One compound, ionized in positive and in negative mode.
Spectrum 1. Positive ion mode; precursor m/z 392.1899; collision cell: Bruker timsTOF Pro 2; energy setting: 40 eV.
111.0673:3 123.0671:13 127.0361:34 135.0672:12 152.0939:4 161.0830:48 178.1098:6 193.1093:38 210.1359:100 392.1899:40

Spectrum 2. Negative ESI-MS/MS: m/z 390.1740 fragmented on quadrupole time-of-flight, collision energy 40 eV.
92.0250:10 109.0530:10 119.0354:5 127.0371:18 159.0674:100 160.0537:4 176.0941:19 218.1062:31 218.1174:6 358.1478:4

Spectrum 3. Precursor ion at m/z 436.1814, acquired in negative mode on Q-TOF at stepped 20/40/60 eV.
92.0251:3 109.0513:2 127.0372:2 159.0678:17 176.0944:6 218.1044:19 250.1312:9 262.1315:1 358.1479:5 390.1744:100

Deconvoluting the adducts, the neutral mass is 391.1826 from 392.1899 as [M+H]+; 391.1813 from 390.1740 as [M-H]-; 391.1832 from 436.1814 as [M+HCOO]-.
{"formula": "C19H23F2N5O2", "fragments": "from the [M+H]+ precursor, 127.0361 C7H5F2+", "smiles": "COC1CN(c2ccnc(N)n2)CC1NC(=O)CCCc1cc(F)ccc1F"}
